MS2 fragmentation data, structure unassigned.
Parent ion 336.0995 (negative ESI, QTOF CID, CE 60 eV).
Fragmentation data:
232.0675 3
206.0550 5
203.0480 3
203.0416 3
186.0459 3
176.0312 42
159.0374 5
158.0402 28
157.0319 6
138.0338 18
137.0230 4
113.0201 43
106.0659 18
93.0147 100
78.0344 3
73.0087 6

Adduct [M-H]- -> M = 336.0995 + 1.0073 = 337.1068 Da
Mass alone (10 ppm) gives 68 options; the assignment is C16H17F2N3OS, error +2.2 ppm, RDBE 9.
Can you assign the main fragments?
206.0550 C10H6F2N3-, loss of C6H10OS
176.0312 C10H4F2N-, loss of C6H12N2OS
113.0201 C6H3F2-, loss of C10H13N3OS
93.0147 C6H2F-, loss of C10H14FN3OS
73.0087 C6H-, loss of C10H15F2N3OS
The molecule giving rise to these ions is CS(=O)C1(CNc2ccc(-c3c(F)cccc3F)nn2)CCC1 (C16H17F2N3OS).
